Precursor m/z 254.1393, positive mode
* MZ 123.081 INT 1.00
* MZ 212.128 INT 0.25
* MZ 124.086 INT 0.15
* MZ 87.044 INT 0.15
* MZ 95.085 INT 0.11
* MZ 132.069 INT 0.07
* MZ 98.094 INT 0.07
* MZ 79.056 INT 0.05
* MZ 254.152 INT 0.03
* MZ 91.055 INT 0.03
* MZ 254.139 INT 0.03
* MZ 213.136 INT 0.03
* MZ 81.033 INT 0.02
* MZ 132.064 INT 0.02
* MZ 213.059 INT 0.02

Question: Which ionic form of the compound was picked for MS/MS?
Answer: [M+H-H2O]+
Question: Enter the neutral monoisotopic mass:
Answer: 271.1420
Question: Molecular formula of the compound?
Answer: C13H21NO5
Question: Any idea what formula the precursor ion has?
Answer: C13H20NO4+
Question: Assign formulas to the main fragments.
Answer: 212.128 C11H18NO3+; 123.081 C8H11O+; 87.044 C4H7O2+
Question: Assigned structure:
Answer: O=C(O)CC1(NC(=O)C2COCCO2)CCCCC1
Question: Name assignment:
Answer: 2-[1-(1,4-dioxane-2-amido)cyclohexyl]acetic acid
Question: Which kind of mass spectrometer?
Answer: Bruker timsTOF Pro 2
Question: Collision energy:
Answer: 20/40/60 eV combined
Question: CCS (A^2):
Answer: 154.8
